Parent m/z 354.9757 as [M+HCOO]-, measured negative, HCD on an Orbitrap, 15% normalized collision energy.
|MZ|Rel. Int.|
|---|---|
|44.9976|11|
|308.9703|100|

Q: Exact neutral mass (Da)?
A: 309.9775
Q: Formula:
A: C12H11BrN2OS
Q: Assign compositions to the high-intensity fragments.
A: 308.9703 C12H10BrN2OS-
Q: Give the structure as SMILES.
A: O=C(NCCc1cccs1)c1cncc(Br)c1
